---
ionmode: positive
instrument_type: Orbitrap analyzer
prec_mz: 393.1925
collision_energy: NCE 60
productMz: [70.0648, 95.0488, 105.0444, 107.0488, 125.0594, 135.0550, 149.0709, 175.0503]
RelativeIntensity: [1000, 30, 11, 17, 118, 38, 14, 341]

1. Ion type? [M+H]+
2. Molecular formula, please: C22H24N4O3
3. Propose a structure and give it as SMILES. COc1cccc(-c2noc(C3CCCN3C(=O)Nc3cc(C)cc(C)c3)n2)c1
